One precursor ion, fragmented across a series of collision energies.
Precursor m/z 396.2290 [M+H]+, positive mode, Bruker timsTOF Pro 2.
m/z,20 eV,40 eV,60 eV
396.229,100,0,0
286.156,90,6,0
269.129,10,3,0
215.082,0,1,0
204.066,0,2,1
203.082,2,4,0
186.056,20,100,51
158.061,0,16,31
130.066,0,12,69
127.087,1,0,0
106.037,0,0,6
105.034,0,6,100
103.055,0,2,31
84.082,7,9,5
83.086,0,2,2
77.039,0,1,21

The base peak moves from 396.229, C23H30N3O3+, at the lowest energy to 105.034, C7H5O+, at the highest.
1. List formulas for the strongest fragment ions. 286.156 C16H20N3O2+; 269.129 C16H17N2O2+; 186.056 C11H8NO2+; 158.061 C10H8NO+; 130.066 C9H8N+; 105.034 C7H5O+; 77.039 C6H5+
2. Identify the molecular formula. C23H29N3O3
3. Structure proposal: Cc1nc(C(=O)N2CCC(NC(=O)CC3CCCC3)CC2)c(-c2ccccc2)o1
